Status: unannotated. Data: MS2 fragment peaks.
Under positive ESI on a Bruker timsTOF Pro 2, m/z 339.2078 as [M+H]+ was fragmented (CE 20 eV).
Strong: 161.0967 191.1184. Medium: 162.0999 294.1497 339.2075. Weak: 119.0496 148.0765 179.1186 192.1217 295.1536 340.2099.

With [M+H]+ as the ion type, we get M = 339.2078 - 1.0073 = 338.2005.
How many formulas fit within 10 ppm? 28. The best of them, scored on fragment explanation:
C18H27FN2O3 -0.1 ppm, 82%
C15H32Cl2N4 +0.4 ppm, 82%
C21H26N2O2 +3.2 ppm, 88%
C16H27ClN6 +5.8 ppm, 82%
Preferred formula C21H26N2O2 -- +3.2 ppm, RDBE 10, strongest fragment support.
Peak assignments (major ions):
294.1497 C19H20NO2+, loss of dimethylamine or ethylamine (C2H7N)
191.1184 C11H15N2O+, loss of C10H12O
161.0967 C11H13O+, loss of C10H14N2O
Substructures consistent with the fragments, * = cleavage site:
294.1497 *C(=O)c1cc(NCc2cccc3c2OC(C)(C)C3)ccc1C
191.1184 *CNc1ccc(C)c(C(=O)N(C)C)c1
161.0967 *Cc1cccc2c1OC(C)(C)C2
Assigned: 5-{[(2,2-dimethyl-2,3-dihydro-1-benzofuran-7-yl)methyl]amino}-N,N,2-trimethylbenzamide / C21H26N2O2 / Cc1ccc(NCc2cccc3c2OC(C)(C)C3)cc1C(=O)N(C)C
